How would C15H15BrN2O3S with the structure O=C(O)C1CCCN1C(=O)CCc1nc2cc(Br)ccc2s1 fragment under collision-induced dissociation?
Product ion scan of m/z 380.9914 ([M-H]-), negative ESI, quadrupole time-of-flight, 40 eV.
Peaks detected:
(78.9189 16) [Br-]; (114.0563 100) [C5H8NO2-]; (211.9173 15) [C7H3BrNS-]; (237.9322 2) [C9H5BrNS-]
